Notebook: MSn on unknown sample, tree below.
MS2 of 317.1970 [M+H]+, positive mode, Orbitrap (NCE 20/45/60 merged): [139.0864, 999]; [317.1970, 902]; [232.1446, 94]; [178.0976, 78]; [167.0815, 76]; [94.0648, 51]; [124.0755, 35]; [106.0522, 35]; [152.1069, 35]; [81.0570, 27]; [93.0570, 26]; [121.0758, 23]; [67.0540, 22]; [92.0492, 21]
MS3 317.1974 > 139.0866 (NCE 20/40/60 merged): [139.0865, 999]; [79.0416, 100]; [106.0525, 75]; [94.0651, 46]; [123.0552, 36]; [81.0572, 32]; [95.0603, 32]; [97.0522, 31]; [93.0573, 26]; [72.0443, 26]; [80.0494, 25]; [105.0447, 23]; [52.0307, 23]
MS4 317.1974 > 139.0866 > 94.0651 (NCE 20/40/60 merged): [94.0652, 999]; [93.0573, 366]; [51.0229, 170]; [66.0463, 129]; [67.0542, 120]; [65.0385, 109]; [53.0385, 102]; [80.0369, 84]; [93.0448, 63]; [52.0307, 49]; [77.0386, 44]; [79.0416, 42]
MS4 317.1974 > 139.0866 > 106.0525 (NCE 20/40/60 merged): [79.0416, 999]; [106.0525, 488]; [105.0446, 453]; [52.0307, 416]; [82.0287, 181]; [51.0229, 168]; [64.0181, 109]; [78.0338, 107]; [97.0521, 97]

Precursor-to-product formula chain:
C17H25N4O2+ -(C10H14N2O)-> C7H11N2O+ -(CH3NO)-> C6H8N+
C17H25N4O2+ -(C10H14N2O)-> C7H11N2O+ -(CH5O)-> C6H6N2+
{"formula": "C17H24N4O2", "smiles": "CN(C)c1ccnc(C(=O)N2CCC(N3CCCC3=O)CC2)c1"}
